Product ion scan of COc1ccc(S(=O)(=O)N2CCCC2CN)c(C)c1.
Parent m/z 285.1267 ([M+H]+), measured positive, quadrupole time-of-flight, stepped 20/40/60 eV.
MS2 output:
30-100%: 91.0553 [C7H7+],121.0656 [C8H9O+],185.0273 [C8H9O3S+],268.1013 [C13H18NO3S+],285.1273 [C13H21N2O3S+]
5-30%: 77.0400 [C6H5+],137.0605,163.0543
